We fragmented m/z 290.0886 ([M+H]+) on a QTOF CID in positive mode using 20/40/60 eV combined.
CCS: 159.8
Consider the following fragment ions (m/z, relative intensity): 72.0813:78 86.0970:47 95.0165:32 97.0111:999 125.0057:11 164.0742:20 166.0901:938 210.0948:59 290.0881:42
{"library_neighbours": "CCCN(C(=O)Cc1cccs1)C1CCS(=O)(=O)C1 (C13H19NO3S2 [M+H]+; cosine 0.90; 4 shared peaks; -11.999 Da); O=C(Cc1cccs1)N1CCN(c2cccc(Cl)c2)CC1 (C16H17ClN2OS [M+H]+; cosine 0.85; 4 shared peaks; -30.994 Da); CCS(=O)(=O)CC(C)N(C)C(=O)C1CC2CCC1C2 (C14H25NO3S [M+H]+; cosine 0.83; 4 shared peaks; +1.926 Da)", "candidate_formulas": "C12H19NO3S2 (+2.4 ppm), C7H14F3N5O2S (-2.4 ppm), C7H11F4N5O3 (+5.3 ppm), C9H17F2NO5S (+6.1 ppm), C10H8FN9O (-7.8 ppm); 35 CHNOPSFCl formulas within 10 ppm", "formula": "C12H19NO3S2", "smiles": "CCN(C(=O)Cc1cccs1)C(C)CS(C)(=O)=O", "name": "N-ethyl-N-(1-methanesulfonylpropan-2-yl)-2-(thiophen-2-yl)acetamide"}
